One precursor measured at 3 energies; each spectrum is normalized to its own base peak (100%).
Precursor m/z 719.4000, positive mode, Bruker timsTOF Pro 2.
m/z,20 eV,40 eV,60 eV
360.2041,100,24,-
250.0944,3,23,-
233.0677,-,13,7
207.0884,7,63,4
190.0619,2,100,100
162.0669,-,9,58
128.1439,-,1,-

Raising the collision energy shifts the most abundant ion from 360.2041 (C18H26N5O3+) to 190.0619 (C9H8N3O2+).
Q: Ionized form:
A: [2M+H]+
Q: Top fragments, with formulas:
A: 360.2041 C18H26N5O3+, 250.0944 C10H12N5O3+, 233.0677 C10H9N4O3+, 207.0884 C9H11N4O2+, 190.0619 C9H8N3O2+, 162.0669 C8H8N3O+
Q: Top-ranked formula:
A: C18H25N5O3
Q: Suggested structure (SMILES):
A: Cc1nn(CC(=O)NC(=O)NC2CCCC(C)C2C)c(=O)c(C#N)c1C
